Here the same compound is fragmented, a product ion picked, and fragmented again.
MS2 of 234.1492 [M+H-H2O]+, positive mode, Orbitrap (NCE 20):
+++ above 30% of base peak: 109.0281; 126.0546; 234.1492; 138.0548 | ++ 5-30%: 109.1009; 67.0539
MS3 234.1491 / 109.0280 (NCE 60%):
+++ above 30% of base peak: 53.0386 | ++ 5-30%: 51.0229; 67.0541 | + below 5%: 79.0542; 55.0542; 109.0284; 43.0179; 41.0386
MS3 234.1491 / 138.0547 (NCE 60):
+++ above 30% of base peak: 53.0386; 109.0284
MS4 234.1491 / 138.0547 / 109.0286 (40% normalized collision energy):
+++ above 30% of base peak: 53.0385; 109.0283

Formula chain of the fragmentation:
C14H20NO2+, minus C8H15N gives C6H5O2+
C14H20NO2+, minus C7H12 gives C7H8NO2+, minus CH3N gives C6H5O2+
Question: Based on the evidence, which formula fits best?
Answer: C14H21NO3
Question: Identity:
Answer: N-[(1-hydroxycycloheptyl)methyl]-5-methylfuran-2-carboxamide
Question: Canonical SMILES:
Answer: Cc1ccc(C(=O)NCC2(O)CCCCCC2)o1
